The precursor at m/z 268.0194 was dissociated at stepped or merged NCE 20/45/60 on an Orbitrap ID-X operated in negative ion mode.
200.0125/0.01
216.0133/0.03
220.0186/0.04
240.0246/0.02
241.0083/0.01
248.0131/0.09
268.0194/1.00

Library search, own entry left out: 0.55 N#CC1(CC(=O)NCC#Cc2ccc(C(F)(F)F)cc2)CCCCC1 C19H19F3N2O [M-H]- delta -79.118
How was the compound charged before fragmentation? [M]-
What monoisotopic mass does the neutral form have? 268.0197
Candidate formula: C13H2F2N4O
Formula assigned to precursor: C13H2F2N4O-
Exercise: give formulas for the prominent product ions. 216.0133 C11H2F2N2O-
Total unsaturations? 14
Identity: NQO1 substrate
SMILES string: N#Cc1nc2c(nc1C#N)-c1cc(F)c(F)cc1C2=O
